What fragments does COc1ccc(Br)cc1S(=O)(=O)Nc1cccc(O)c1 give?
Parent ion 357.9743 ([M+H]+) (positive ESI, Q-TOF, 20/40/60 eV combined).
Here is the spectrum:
	78.045/2 C6H6+
	80.050/13 C5H6N+
	81.057/7 C5H7N+
	96.044/2
	96.047/2
	108.045/8 C6H6NO+
	109.053/100 C6H7NO+
	124.040/11
	172.007/12 C6H6NO3S+
